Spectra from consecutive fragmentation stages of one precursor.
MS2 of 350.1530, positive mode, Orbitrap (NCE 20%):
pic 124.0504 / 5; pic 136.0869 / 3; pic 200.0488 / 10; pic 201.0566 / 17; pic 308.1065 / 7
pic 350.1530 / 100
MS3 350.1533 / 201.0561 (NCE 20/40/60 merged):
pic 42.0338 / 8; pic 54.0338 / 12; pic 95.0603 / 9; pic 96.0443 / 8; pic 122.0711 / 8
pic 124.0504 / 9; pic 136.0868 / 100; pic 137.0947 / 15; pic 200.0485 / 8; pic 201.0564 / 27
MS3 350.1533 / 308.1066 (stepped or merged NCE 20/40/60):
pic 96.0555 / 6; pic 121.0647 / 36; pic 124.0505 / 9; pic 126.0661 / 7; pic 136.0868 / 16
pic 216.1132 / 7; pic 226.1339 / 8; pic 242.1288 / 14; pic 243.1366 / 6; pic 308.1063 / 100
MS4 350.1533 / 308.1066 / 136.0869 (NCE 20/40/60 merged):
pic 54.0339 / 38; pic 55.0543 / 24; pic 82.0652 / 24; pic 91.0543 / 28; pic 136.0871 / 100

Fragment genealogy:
C17H24N3O3S+, minus C3H6 gives C14H18N3O3S+, minus C7H8O3S gives C7H10N3+
Identify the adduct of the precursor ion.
[M+H]+
What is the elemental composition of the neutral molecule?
C17H23N3O3S
Proposed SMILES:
Cc1ccc(C(C)C)c(OCc2nnc3n2CCS(=O)(=O)CC3)c1
